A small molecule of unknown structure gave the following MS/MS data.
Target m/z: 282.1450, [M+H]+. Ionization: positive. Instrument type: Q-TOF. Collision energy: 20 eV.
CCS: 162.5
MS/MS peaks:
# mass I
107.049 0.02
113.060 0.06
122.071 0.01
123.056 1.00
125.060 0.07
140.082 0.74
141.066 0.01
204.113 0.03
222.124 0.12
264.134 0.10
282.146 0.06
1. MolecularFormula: C13H19N3O4
2. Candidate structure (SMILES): CCn1ccc(C(=O)NC2(CC(=O)O)CCOCC2)n1
3. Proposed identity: 2-[4-(1-ethyl-1H-pyrazole-3-amido)oxan-4-yl]acetic acid
